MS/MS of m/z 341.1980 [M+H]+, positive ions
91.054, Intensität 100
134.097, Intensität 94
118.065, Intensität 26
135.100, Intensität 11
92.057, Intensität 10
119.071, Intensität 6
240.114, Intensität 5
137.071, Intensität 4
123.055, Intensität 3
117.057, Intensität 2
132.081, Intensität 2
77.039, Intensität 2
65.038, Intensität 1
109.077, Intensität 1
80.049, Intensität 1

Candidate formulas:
C12H24N10S (+0.3 ppm), C19H24N4O2 (+2.3 ppm), C19H32OS2 (+3.7 ppm), C12H29N4O5P (+9.3 ppm), C9H28N10S2 (-9.6 ppm); 37 CHNOPSFCl formulas within 10 ppm
Chemical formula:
C19H24N4O2
Fingerprint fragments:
91.054 = benzyl/tropylium
Ring/double-bond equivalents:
10
Groups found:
amide, tertiary amine, benzene ring, pyrimidine
Resolved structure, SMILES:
CCOc1ncnc2c1CN(C(C(=O)N(C)C)c1ccccc1)CC2
Any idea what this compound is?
2-{4-ethoxy-5H,6H,7H,8H-pyrido[4,3-d]pyrimidin-6-yl}-N,N-dimethyl-2-phenylacetamide
Which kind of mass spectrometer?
Bruker timsTOF Pro 2
CE:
60 eV
CCS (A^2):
180.6
